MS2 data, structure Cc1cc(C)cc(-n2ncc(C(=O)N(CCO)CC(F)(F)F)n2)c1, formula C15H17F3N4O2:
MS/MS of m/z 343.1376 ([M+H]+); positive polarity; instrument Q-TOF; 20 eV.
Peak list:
Intense, 30-100%	126.053 [C4H7F3N+] / 200.083
Moderate, 5-30%	325.127 [C15H16F3N4O+] / 343.138 [C15H18F3N4O2+]
Faint, 0-5%	106.047 [C4H6F2N+]
CCS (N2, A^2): 177.6
